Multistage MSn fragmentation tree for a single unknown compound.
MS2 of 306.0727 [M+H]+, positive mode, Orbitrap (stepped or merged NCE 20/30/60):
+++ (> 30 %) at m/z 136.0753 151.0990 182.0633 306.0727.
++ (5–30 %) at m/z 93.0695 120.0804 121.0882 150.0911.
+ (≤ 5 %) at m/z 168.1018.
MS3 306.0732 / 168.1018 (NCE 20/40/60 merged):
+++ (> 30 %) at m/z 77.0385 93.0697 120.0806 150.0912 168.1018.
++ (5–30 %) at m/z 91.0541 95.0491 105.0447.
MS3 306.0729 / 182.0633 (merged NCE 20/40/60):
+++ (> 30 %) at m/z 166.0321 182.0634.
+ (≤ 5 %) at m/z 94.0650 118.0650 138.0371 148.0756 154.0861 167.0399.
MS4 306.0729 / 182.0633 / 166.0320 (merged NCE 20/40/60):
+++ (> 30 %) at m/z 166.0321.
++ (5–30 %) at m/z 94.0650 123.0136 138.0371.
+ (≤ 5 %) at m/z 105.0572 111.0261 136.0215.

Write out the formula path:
C14H16N3OS2+, minus C5H4N2S gives C9H12NOS+, minus CH4 gives C8H8NOS+
1. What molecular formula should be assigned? C14H15N3OS2
2. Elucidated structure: COc1c(C)cnc(CSc2nc3sccc3[nH]2)c1C
